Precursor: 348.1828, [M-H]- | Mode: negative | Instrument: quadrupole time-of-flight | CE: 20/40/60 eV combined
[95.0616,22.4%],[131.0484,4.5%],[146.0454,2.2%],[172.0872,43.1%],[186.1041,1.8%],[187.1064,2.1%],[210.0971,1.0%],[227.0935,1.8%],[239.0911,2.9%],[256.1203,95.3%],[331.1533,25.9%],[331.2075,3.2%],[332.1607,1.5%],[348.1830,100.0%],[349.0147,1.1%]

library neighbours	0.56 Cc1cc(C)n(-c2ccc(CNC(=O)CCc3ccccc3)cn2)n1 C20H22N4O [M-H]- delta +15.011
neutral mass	349.1903
formula	C20H23N5O
fragments	331.1533 C20H19N4O-; 256.1203 C13H14N5O-; 172.0872 C10H10N3-; 131.0484 C9H7O-; 95.0616 C5H7N2-
smiles	Cc1cc(C)n(-c2ccc(CNC(=O)C(N)Cc3ccccc3)cn2)n1
